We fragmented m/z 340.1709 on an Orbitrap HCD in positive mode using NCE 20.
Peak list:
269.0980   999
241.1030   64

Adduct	[M+H]+
Formula	C21H22FNO2
Smiles	COc1ccc2c(c1)C(c1ccc(F)cc1)=C(CN1CCCC1)CO2
